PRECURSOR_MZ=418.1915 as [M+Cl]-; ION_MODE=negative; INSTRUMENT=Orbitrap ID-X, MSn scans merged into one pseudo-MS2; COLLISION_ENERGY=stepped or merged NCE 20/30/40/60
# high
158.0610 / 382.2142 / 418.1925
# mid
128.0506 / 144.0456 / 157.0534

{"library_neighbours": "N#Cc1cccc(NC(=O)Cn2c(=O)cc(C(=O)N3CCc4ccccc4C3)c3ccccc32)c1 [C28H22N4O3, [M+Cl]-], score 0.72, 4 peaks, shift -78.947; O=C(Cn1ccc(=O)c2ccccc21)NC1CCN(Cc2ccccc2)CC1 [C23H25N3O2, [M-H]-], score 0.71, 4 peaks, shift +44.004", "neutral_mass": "383.2209", "candidate_formulas": "C17H32F3N3OS (+0.7 ppm), C20H34NO4P (-1.2 ppm), C14H31ClFN7O2 (+2.4 ppm), C22H29N3O3 (+3.1 ppm), C20H31F2N3S (+3.7 ppm); 24 CHNOPSFCl formulas within 5 ppm", "formula": "C22H29N3O3", "precursor_ion": "C22H29ClN3O3-", "fragments": "382.2142 C22H28N3O3-; 158.0610 C10H8NO-; 144.0456 C9H6NO-", "groups": "amide, tertiary amine, benzene ring, pyridine, morpholine", "smiles": "C1CN(C2(CNC(=O)Cn3ccc(=O)c4ccccc43)CCCCC2)CCO1"}
